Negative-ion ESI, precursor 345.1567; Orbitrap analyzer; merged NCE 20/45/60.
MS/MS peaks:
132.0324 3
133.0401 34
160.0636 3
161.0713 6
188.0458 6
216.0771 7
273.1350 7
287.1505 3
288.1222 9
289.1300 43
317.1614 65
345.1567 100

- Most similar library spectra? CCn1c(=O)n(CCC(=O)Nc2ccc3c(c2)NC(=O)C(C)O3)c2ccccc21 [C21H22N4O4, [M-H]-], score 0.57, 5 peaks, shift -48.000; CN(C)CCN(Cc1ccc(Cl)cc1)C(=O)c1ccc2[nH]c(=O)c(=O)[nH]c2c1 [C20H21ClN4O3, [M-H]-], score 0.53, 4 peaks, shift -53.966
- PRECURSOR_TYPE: [M-H]-
- Which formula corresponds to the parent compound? C17H22N4O4
- Assign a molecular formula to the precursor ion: C17H21N4O4-
- What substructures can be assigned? amide, tertiary amine, benzene ring, morpholine
- Connectivity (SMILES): CCn1c(=O)c(=O)[nH]c2cc(C(=O)NCC3CN(C)CCO3)ccc21
